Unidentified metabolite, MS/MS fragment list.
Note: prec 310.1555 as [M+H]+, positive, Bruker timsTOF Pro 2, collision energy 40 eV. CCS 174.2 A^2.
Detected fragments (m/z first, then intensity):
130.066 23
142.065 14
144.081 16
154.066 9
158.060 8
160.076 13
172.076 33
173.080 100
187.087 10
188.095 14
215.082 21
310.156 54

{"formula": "C18H19N3O2", "smiles": "COc1cc(CNC(=O)C2(C#N)CCCC2)c2ccccc2n1"}
